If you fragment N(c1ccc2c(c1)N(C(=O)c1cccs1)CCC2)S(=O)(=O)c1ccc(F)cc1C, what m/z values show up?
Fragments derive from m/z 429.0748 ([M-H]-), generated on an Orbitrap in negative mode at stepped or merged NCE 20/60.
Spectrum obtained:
82.996 (132), 109.046 (93), 125.041 (75), 154.997 (690), 172.000 (100), 173.007 (138), 223.087 (113), 228.036 (86), 229.044 (84), 255.059 (168), 256.067 (99), 257.075 (86), 317.076 (193), 337.082 (87), 401.043 (190), 429.075 (999)
